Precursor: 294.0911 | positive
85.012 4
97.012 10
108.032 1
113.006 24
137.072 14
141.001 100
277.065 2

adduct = [M+H]+
neutral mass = 293.0834
formula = C13H15N3O3S
fragments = 141.001 C6H5O2S+, 137.072 C7H9N2O+, 113.006 C5H5OS+, 97.012 C5H5S+, 85.012 C4H5S+
smiles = CCCc1cc(C(=O)NCc2ccc(C(=O)O)s2)[nH]n1
name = 5-{[(3-propyl-1H-pyrazol-5-yl)formamido]methyl}thiophene-2-carboxylic acid
instrument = Bruker timsTOF Pro 2
collision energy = 20/40/60 eV combined
ccs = 174.2
